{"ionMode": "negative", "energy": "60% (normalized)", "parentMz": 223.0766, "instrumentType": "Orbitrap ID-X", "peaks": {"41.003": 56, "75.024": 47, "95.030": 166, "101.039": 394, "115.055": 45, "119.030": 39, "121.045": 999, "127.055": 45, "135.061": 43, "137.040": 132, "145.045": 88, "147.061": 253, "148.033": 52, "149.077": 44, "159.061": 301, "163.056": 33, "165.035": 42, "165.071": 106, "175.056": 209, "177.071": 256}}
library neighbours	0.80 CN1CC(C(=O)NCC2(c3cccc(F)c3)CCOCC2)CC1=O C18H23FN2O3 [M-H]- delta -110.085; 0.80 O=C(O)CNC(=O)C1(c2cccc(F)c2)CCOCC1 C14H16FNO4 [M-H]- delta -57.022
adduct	[M-H]-
formula	C12H13FO3
fragments	177.071 C11H10FO-; 159.061 C11H8F-; 147.061 C10H8F-; 121.045 C8H6F-; 101.039 C8H5-
smiles	O=C(O)C1(c2cccc(F)c2)CCOCC1
